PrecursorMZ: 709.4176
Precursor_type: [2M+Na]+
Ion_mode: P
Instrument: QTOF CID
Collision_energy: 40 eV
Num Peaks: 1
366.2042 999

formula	C21H29NO3
fragments	366.2042 C21H29NNaO3+
